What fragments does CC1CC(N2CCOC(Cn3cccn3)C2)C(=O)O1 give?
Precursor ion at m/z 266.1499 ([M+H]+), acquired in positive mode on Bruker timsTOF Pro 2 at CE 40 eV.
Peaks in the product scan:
125.0716 [100] = C6H9N2O+
100.0401 [69] = C4H6NO2+
112.0766 [57] = C6H10NO+
107.0614 [40] = C6H7N2+
156.0663 [25] = C7H10NO3+
94.0658 [12] = C6H8N+
72.0454 [12] = C3H6NO+
81.0465 [12] = C4H5N2+
180.1139 [10] = C9H14N3O+
99.0687 [10] = C5H9NO+
95.0609 [9] = C5H7N2+
266.1511 [9] = C13H20N3O3+
CCS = 153.2
